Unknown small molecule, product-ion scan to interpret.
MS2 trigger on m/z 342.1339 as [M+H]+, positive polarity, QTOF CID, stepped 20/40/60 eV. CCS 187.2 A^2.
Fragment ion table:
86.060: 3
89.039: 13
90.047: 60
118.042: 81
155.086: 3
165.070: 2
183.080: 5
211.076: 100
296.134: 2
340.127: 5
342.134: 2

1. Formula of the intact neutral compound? C19H19NO5
2. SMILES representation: c1cc(C(=O)N2CCOCC2C(=O)O)ccc1COc1ccccc1
